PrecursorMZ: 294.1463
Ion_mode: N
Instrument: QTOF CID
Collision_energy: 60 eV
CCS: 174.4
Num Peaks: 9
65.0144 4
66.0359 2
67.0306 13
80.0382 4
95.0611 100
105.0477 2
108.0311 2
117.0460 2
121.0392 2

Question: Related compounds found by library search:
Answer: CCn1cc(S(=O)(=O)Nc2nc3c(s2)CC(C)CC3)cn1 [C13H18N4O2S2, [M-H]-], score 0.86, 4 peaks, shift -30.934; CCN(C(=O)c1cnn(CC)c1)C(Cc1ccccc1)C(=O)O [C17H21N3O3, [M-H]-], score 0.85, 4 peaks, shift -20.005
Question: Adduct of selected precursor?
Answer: [M-H]-
Question: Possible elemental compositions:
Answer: C14H21N3O4 (+1.3 ppm), C15H22FN3S (+5.9 ppm), C12H20F3N3O2 (+9.5 ppm); 19 CHNOPSFCl formulas within 10 ppm
Question: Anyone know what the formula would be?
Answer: C14H21N3O4
Question: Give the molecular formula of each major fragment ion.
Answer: 95.0611 C5H7N2-; 67.0306 C3H3N2-; 65.0144 C3HN2-
Question: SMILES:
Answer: CCn1cc(C(=O)N(CCC(=O)O)CC2CCCO2)cn1
